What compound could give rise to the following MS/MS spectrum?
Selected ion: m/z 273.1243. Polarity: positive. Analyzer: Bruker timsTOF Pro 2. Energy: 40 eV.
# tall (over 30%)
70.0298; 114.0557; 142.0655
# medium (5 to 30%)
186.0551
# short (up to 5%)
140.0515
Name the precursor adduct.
[M+H]+
What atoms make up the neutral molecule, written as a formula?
C15H16N2O3
SMILES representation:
Cc1ccc2cccc(OC(=O)N3CCOCC3)c2n1
